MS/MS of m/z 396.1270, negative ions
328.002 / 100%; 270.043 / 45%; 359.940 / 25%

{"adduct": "[M+Cl]-", "formula": "C17H23N5O2S", "smiles": "O=C(CC1CCN(c2nnc(-c3ccon3)s2)CC1)NC1CCCC1", "instrument": "Orbitrap ID-X", "collision_energy": "20% (normalized)"}
